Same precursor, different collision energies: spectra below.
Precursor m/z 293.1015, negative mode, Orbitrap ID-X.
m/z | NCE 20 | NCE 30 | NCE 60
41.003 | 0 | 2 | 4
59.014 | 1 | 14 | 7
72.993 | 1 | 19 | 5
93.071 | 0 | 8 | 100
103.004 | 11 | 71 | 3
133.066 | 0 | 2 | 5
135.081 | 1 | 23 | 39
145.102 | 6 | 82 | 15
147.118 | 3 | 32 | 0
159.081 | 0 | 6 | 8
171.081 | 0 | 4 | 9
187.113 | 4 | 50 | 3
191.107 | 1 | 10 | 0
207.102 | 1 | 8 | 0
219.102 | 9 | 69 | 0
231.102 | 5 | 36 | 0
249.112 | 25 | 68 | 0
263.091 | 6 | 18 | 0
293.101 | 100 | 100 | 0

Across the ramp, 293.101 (C15H17O6-) is the base peak at the low end and 93.071 (C7H9-) at the high end.
Question: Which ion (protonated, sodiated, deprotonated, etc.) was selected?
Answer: [M-H]-
Question: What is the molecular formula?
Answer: C15H18O6
Question: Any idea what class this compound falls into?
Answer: Lipids and lipid-like molecules > Prenol lipids > Terpene lactones
Question: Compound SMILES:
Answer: CC1=CC23C(COC(=O)C2(O)CO)C(C(=O)O)=CC3C1C
Question: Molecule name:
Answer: Pentalenolactone O
